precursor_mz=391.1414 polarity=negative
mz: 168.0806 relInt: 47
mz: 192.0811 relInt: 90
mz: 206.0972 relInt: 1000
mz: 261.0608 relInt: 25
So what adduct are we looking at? [M-H]-
Exact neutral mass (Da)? 392.1485
Molecular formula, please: C21H20N4O4
Functional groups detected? carboxylic acid, amide, benzene ring, morpholine
Give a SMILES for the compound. Cc1c(C(=O)N2CCOCC2C(=O)O)nnn1-c1ccc(-c2ccccc2)cc1
MS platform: Bruker timsTOF Pro 2
Which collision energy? 60 eV
Collision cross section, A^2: 209.5
